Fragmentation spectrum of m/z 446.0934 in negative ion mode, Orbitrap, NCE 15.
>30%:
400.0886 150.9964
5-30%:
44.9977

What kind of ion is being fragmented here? [M+HCOO]-. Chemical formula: C20H20ClN3O2S. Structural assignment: O=C(NCCn1cnc2ccsc2c1=O)C1(c2ccc(Cl)cc2)CCCC1.
